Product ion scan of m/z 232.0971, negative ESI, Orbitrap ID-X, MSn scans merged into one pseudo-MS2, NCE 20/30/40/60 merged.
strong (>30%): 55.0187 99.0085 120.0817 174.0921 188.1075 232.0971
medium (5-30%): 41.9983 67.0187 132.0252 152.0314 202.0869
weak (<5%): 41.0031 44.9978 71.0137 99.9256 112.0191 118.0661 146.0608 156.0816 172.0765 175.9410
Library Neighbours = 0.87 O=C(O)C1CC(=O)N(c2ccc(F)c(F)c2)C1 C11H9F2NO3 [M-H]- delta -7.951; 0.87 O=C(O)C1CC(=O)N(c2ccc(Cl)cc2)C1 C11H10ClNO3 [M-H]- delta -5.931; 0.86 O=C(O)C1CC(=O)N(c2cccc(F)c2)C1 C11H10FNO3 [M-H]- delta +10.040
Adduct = [M-H]-
Candidate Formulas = C8H16ClN5O (+0.2 ppm), C7H16N5O2P (+0.9 ppm), C11H17F2NS (-2.6 ppm), C6H12FN7O2 (+3.1 ppm), C13H15NO3 (-3.5 ppm); 6 CHNOPSFCl formulas within 5 ppm
Formula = C13H15NO3
Fragments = 188.1075 C12H14NO-, 120.0817 C8H10N-, 99.0085 C4H3O3-
Diagnostic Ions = 41.9983 = cyanate
Rdbe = 7
Smiles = Cc1ccc(N2CC(C(=O)O)CC2=O)cc1C
